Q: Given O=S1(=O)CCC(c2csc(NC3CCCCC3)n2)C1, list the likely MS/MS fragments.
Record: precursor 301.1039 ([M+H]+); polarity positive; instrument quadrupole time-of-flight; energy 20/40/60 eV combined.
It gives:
94.0656 (8), 95.0733 (6), 111.0267 (5), 112.0330 (4), 127.0328 (16, C5H7N2S+), 139.0329 (2, C6H7N2S+), 153.0485 (16, C7H9N2S+), 154.0561 (12, C7H10N2S+), 219.0260 (30, C7H11N2O2S2+), 301.1049 (100, C13H21N2O2S2+)
CCS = 171.2
